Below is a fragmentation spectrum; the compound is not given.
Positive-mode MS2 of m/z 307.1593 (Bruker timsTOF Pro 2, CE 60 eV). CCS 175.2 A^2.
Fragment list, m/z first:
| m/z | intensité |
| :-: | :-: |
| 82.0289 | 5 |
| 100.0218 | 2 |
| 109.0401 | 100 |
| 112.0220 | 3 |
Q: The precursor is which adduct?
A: [M+H]+
Q: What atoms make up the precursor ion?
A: C15H23N4OS+
Q: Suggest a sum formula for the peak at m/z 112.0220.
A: C5H6NS+
Q: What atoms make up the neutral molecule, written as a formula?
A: C15H22N4OS
Q: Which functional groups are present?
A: amide; pyrazole; thiazole
Q: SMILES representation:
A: c1cnc(CCN(C)C(=O)c2cnn(C(C)(C)C)c2C)s1
Q: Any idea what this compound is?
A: 1-tert-butyl-N,5-dimethyl-N-[2-(1,3-thiazol-2-yl)ethyl]-1H-pyrazole-4-carboxamide
